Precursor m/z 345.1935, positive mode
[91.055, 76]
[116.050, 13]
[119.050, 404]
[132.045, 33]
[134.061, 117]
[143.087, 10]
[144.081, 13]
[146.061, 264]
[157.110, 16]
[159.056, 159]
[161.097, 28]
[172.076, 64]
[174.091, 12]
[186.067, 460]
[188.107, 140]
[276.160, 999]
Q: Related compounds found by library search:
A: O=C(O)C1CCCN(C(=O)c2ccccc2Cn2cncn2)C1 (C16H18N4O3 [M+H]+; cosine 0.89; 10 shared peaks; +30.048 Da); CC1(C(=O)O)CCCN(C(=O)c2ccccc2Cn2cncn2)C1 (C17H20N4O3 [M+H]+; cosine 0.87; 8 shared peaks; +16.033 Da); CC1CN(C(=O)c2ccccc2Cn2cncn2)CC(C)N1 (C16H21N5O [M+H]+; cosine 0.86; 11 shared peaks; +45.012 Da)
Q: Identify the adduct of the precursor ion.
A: [M+H]+
Q: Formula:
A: C18H24N4O3
Q: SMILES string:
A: C1C(COC)OC(C)(C)CN1C(=O)c1ccccc1Cn1cncn1
Q: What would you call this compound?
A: 6-(methoxymethyl)-2,2-dimethyl-4-{2-[(1H-1,2,4-triazol-1-yl)methyl]benzoyl}morpholine
Q: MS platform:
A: Bruker timsTOF Pro 2
Q: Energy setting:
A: 40 eV
Q: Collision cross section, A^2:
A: 185.0
